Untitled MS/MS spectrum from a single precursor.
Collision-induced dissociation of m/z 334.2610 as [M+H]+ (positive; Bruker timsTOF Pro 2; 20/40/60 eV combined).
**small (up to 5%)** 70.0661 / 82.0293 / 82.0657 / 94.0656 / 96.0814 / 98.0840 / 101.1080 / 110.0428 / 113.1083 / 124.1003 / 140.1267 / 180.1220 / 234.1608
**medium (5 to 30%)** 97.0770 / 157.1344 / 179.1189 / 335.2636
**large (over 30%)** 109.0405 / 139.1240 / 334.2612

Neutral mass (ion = [M+H]+): 334.2610 - 1.0073 = 333.2537 Da.
Considering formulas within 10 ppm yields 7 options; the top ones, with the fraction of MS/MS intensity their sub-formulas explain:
C15H32FN5O2 -0.8 ppm, 42%
C16H36N3O2P -2.4 ppm, 42%
C18H31N5O +2.6 ppm, 84%
C17H36ClN3O -2.9 ppm, 8%
C15H35N5OS -7.5 ppm, 42%
Looks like C18H31N5O is the answer: fragments fit, +2.6 ppm, RDBE 6.
Diagnostic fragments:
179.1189 C10H15N2O+, loss of C8H17N3
139.1240 C8H15N2+, loss of C10H17N3O
124.1003 C7H12N2+, loss of C11H20N3O
113.1083 C6H13N2+, loss of C12H19N3O
109.0405 C5H5N2O+, loss of C13H27N3
101.1080 C5H13N2+, loss of C13H19N3O
97.0770 C5H9N2+, loss of C13H23N3O
Which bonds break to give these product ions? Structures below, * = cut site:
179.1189 *C(=O)c1cnn(C(CC)CC)c1C
139.1240 *CC(C*)N1CCN(C)CC1
113.1083 *C(*)N1CCN(C)CC1
109.0405 *C(=O)c1cnn(*)c1C
Record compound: 1-methyl-4-{1-[5-methyl-1-(pentan-3-yl)-1H-pyrazole-4-carbonyl]azetidin-3-yl}piperazine [C18H31N5O] CCC(CC)n1ncc(C(=O)N2CC(N3CCN(C)CC3)C2)c1C
